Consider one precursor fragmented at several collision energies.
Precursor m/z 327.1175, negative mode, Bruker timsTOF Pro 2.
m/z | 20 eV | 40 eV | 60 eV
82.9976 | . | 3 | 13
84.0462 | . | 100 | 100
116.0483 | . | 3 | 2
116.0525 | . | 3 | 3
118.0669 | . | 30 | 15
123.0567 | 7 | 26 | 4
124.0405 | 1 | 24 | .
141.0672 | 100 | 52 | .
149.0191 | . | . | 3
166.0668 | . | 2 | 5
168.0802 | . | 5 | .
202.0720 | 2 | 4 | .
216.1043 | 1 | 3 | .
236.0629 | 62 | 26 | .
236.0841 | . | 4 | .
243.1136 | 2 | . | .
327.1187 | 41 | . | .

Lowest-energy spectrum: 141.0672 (C6H9N2O2-) on top. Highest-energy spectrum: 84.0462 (C4H6NO-) on top.
- So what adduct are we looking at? [M-H]-
- For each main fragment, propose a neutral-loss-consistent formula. 236.0629 C11H12N2O2S-, 141.0672 C6H9N2O2-, 124.0405 C6H6NO2-, 123.0567 C6H7N2O-, 118.0669 C8H8N-, 84.0462 C4H6NO-, 82.9976 C4H3S-
- Candidate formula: C18H20N2O2S
- Proposed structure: O=C(CNC(=O)C1CC1)NC(Cc1ccccc1)c1cccs1
